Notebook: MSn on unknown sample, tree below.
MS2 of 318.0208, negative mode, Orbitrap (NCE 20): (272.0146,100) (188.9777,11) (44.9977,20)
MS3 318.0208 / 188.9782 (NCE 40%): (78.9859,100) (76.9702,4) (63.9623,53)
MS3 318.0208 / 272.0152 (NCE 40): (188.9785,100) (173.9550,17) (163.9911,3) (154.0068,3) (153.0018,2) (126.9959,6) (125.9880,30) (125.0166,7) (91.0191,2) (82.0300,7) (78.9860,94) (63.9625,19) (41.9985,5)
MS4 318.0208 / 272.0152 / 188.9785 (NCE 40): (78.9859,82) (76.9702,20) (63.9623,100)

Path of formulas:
C12H13ClNO5S-, minus C5H7NO3 gives C7H6ClO2S-
C12H13ClNO5S-, minus CH2O2 gives C11H11ClNO3S-, minus C4H5NO gives C7H6ClO2S-
1. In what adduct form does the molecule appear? [M+HCOO]-
2. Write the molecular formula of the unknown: C11H12ClNO3S
3. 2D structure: CS(=O)(=O)c1cc(C(=O)NC2CC2)ccc1Cl
4. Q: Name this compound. 4-chloro-N-cyclopropyl-3-methanesulfonylbenzamide
